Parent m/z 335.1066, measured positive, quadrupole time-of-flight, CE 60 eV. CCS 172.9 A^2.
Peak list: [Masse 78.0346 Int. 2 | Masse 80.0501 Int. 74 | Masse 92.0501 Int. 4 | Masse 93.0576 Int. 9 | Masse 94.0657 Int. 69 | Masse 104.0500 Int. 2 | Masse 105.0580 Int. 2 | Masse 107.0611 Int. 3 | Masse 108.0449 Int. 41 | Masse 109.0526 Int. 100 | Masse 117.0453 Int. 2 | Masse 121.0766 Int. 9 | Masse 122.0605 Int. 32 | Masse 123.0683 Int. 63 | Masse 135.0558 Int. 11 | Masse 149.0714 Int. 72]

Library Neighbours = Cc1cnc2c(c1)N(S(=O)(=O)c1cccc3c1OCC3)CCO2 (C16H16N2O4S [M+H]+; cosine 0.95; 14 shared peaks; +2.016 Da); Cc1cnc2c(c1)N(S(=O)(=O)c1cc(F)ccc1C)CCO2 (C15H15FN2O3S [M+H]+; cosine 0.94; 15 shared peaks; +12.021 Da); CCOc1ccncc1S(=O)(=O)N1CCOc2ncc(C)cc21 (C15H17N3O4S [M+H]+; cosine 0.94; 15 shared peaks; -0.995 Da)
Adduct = [M+H]+
Formula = C16H18N2O4S
Fragments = 149.0714 C8H9N2O+, 135.0558 C7H7N2O+, 123.0683 C7H9NO+, 122.0605 C7H8NO+, 109.0526 C6H7NO+, 108.0449 C6H6NO+, 94.0657 C6H8N+, 80.0501 C5H6N+
Groups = methoxy; sulfonamide; benzene ring; pyridine
Smiles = COc1ccc(C)cc1S(=O)(=O)N1CCOc2ncc(C)cc21
